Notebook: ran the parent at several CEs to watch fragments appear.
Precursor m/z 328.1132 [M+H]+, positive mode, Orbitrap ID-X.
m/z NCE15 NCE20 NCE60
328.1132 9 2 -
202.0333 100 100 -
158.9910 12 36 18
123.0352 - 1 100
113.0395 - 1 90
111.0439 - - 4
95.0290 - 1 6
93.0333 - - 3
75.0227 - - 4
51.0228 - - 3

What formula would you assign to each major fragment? 202.0333 C8H9FNO2S+; 158.9910 C6H4FO2S+. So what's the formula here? C14H18FN3O3S. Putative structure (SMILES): CC(C)(C)c1nc(CN(C)S(=O)(=O)c2ccc(F)cc2)no1.
